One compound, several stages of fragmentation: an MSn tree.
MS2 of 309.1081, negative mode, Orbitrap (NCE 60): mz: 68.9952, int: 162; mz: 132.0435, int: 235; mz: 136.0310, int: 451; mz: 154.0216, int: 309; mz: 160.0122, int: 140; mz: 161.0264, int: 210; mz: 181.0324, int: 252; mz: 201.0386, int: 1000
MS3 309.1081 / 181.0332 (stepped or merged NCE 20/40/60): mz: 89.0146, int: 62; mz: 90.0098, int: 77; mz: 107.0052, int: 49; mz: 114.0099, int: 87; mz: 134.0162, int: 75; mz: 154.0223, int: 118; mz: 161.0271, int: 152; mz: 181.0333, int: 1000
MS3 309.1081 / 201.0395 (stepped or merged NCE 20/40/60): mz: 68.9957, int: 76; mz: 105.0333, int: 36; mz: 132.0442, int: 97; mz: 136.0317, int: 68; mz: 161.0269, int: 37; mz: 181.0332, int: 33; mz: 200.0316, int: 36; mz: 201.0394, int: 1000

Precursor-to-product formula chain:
C13H12F3N6-, minus C6H9FN2 gives C7H3F2N4-
C13H12F3N6-, minus C6H8N2 gives C7H4F3N4-
Question: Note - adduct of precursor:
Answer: [M-H]-
Question: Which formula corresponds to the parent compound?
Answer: C13H13F3N6
Question: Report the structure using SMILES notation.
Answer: Cn1cc(CCNc2nccn3nc(C(F)(F)F)cc23)cn1
